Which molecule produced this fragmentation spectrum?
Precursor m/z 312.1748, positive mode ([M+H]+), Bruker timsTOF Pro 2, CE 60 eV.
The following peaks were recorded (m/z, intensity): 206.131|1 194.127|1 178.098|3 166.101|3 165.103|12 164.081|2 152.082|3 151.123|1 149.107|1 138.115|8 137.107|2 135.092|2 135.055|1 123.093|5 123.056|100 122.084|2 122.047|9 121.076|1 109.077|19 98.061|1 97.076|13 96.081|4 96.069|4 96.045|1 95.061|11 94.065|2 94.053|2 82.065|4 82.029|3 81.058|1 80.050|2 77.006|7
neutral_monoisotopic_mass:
311.1667
Any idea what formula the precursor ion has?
C15H26N3O2S+
Product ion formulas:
123.056 C6H7N2O+; 109.077 C6H9N2+; 97.076 C5H9N2+
What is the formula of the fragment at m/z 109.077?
C6H9N2+
Lost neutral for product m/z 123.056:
C9H19NOS
Proposed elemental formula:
C15H25N3O2S
Q: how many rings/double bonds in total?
5
Groups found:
amide; pyrazole
State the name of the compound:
4-(3,5-dimethyl-1-propyl-1H-pyrazole-4-carbonyl)-2,2-dimethyl-1lambda4-thiomorpholin-1-one
Structure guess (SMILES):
N1(C(=O)c2c(C)nn(CCC)c2C)CCS(=O)C(C)(C)C1
